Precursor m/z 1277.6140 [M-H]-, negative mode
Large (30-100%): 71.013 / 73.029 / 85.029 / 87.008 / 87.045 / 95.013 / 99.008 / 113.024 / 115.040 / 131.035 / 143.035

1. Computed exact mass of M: 1278.6245
2. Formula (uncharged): C61H98O28
3. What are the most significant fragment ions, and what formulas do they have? 115.040 C5H7O3-, 99.008 C4H3O3-, 87.008 C3H3O3-, 73.029 C3H5O2-, 71.013 C3H3O2-
4. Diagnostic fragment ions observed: 113.024 = hexuronic-acid or hexose ring fragment
5. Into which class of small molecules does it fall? Lipids and lipid-like molecules > Prenol lipids > Terpene glycosides
6. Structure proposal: C1CC2C3(C)CCC(OC4OC(C(=O)O)C(O)C(OC5OC(CO)C(O)C(O)C5OC5OC(C)C(O)C(O)C5OC5OCC(O)(CO)C5O)C4OC4OC(CO)C(O)C(O)C4O)C(C)(C)C3CCC2(C)C2(C)CC(OC(C)=O)C34CCC(C)(C)CC3C12OC4
7. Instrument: Orbitrap ID-X
8. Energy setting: NCE 60%
